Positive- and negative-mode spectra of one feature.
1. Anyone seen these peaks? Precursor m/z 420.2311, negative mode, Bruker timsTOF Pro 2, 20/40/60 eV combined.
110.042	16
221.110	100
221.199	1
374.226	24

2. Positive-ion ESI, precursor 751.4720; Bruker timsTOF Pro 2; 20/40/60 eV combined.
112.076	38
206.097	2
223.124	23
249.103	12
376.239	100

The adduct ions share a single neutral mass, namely 375.2329 from 420.2311 as [M+HCOO]-, 375.2324 from 751.4720 as [2M+H]+.
Formula	C21H30FN3O2
Fragments	from the [M+HCOO]- precursor, 374.226 C21H29FN3O2-; 221.110 C12H14FN2O-; 110.042 C6H5FN-
Smiles	CC1CCC(CNC(=O)N2CCC(C(=O)Nc3cccc(F)c3)CC2)CC1
Name	N4-(3-fluorophenyl)-N1-[(4-methylcyclohexyl)methyl]piperidine-1,4-dicarboxamide
